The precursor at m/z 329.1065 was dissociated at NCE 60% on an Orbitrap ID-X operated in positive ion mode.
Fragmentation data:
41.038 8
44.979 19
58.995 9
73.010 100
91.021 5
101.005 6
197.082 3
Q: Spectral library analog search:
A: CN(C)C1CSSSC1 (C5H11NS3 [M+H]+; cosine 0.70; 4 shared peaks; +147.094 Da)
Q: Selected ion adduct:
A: [M+H]+
Q: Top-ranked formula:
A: C16H16N4O2S
Q: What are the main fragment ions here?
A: 101.005 C4H5OS+; 91.021 C3H7OS+; 73.010 C3H5S+; 58.995 C2H3S+; 41.038 C3H5+
Q: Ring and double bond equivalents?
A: 11
Q: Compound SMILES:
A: COC(=O)CC(C)Sc1ccc2nnc(-c3ccccc3)n2n1
